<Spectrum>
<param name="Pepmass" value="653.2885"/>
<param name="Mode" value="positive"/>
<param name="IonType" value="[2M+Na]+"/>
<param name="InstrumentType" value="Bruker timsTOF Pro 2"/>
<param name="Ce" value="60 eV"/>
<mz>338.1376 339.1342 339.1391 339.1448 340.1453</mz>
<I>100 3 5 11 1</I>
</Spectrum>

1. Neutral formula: C16H18FN5O
